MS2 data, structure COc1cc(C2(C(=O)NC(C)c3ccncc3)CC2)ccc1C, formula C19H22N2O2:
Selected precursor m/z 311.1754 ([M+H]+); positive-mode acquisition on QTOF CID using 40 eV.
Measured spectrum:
Large (30-100%) | 161.097 [C11H13O+], 146.073 [C10H10O+], 105.070 [C8H9+]
Medium (5-30%) | 311.175 [C19H23N2O2+], 133.101 [C10H13+], 131.086 [C10H11+], 130.077 [C10H10+], 129.070 [C10H9+], 122.084 [C7H10N2+], 121.076 [C7H9N2+], 121.065 [C8H9O+], 107.073 [C7H9N+], 107.061 [C6H7N2+], 106.067 [C7H8N+], 91.055 [C7H7+], 80.050 [C5H6N+]
Ion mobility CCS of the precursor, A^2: 184.7
